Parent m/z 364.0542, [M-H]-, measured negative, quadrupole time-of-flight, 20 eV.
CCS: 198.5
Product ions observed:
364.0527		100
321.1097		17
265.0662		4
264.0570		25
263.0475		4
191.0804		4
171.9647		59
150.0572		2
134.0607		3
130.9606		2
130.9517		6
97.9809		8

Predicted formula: C14H15N5O3S2. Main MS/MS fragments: 263.0475 C12H11N2O3S-, 171.9647 C4H2N3OS2-, 97.9809 C2N3S-. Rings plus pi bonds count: 10. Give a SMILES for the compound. CNC(=O)C1CN(C(=O)CSc2nnc(N)s2)c2ccccc2O1.
